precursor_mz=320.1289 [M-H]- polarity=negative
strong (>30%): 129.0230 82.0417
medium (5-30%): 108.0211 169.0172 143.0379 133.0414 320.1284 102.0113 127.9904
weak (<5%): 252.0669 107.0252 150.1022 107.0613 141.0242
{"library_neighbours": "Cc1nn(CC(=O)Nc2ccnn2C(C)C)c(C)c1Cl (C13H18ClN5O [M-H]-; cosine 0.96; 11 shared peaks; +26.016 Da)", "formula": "C15H20ClN5O", "rdbe": "8", "smiles": "Cc1nn(CC(=O)Nc2ccnn2C(C)C2CC2)c(C)c1Cl", "instrument": "Bruker timsTOF Pro 2", "collision_energy": "40 eV", "ccs": "174.5"}
